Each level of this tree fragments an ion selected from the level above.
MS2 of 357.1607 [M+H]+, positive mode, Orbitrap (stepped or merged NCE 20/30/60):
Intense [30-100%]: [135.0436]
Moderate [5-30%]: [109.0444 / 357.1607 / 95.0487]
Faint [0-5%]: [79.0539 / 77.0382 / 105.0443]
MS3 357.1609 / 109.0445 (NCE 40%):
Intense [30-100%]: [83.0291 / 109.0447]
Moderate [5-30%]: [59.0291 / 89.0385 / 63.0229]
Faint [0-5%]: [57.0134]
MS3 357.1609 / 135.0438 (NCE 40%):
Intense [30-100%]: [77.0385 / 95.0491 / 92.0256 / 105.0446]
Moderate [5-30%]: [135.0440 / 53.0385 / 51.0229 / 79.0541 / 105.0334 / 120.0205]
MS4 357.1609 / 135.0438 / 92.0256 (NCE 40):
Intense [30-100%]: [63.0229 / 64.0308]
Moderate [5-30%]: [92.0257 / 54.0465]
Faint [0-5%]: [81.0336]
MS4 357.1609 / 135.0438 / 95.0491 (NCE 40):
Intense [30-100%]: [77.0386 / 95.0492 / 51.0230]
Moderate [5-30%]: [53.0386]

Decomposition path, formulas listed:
C20H22FN2O3+, minus C13H16N2O3 gives C7H6F+
C20H22FN2O3+, minus C12H15FN2O gives C8H7O2+, minus C2H3O gives C6H4O+
C20H22FN2O3+, minus C12H15FN2O gives C8H7O2+, minus C2O gives C6H7O+
Question: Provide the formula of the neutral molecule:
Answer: C20H21FN2O3
Question: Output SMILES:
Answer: COc1ccccc1C(=O)NCC1CC(=O)N(Cc2ccc(F)cc2)C1
